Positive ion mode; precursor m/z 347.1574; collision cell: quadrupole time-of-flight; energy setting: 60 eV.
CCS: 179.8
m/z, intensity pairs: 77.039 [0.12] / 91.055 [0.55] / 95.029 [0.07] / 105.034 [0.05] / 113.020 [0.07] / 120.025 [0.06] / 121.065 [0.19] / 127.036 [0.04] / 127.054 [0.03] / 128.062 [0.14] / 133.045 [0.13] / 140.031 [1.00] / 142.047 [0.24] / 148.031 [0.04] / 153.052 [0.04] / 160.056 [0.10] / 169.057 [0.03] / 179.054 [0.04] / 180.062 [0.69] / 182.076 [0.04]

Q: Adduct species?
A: [M+H]+
Q: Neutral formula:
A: C19H20F2N2O2
Q: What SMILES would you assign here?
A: COC(C(=O)NC1CCN(c2ccc(F)cc2F)C1)c1ccccc1
